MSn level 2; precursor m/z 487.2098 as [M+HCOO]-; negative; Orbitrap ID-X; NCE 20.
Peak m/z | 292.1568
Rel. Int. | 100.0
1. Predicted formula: C25H26N6O2
2. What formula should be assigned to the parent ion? C26H27N6O4-
3. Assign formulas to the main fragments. 292.1568 C17H18N5-
4. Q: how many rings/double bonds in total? 16
5. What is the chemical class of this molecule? Benzene and substituted derivatives
6. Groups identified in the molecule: methoxy; urea; benzene ring; pyridine; pyrrolidine
7. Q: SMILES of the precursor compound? COc1ccc(NC(=O)N2CCC3(C2)Nc2cccnc2N=C3NCc2ccccc2)cc1
